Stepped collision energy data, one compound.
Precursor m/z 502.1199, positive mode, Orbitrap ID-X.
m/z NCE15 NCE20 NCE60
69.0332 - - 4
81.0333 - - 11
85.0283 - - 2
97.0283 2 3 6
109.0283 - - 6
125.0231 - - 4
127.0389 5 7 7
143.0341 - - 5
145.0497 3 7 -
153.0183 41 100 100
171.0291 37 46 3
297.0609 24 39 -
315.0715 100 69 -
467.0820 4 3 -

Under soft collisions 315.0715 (C13H15O9+) leads; under hard collisions 153.0183 (C7H5O4+) leads.
Q: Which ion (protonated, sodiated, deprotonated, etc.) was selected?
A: [M+NH4]+
Q: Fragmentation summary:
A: 315.0715 C13H15O9+; 297.0609 C13H13O8+; 171.0291 C7H7O5+; 153.0183 C7H5O4+; 81.0333 C5H5O+
Q: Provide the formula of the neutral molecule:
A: C20H20O14
Q: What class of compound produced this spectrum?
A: Phenylpropanoids and polyketides / Tannins
Q: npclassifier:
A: Shikimates and Phenylpropanoids > Phenolic acids (C6-C1)
Q: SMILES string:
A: O=C(OCC1OC(OC(=O)c2cc(O)c(O)c(O)c2)C(O)C(O)C1O)c1cc(O)c(O)c(O)c1
Q: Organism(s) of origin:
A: Phyllanthus emblica, Terminalia chebula, Vachellia tortilis, among others
